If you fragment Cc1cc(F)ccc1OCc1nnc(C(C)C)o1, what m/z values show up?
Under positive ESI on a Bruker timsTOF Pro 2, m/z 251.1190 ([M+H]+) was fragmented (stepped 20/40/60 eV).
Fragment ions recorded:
strong (>30%): 126.079 [C6H10N2O+] 251.119 [C13H16FN2O2+]
medium (5-30%): 84.068 [C4H8N2+] 109.045 [C7H6F+] 111.056 139.056 [C8H8FO+]
weak (<5%): 69.045 [C3H5N2+] 164.051
